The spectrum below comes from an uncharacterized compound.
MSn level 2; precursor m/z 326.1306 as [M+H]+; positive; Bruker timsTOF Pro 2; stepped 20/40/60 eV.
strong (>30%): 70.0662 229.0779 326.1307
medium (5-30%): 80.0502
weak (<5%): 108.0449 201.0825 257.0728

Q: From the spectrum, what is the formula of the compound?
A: C18H16FN3O2
Q: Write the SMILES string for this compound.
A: c1cc(NC(=O)C2CCCN2)cc2oc(-c3ccc(F)cc3)nc12
